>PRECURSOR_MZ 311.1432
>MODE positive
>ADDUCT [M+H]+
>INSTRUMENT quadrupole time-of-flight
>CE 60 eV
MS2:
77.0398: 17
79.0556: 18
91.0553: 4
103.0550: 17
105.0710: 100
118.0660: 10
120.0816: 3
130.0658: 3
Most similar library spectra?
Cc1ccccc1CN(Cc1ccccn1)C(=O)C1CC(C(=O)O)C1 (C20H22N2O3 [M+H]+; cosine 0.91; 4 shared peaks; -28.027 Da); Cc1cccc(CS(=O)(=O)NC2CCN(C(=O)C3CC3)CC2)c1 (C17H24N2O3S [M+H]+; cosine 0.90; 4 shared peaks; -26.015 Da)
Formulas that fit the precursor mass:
C15H22N2O3S (+2.6 ppm), C20H19FO2 (-3.2 ppm), C16H15FN6 (+5.5 ppm), C15H22F4S (-6.2 ppm), C12H18N6O4 (-9.8 ppm); 36 CHNOPSFCl formulas within 10 ppm
Determine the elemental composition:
C15H22N2O3S
PRECURSOR_FORMULA:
C15H23N2O3S+
Which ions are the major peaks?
118.0660 C8H8N+, 105.0710 C8H9+, 103.0550 C8H7+, 79.0556 C6H7+, 77.0398 C6H5+
Predicted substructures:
lactam; sulfonamide; benzene ring
Suggested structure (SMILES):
CCCS(=O)(=O)NCc1ccccc1CN1CCCC1=O
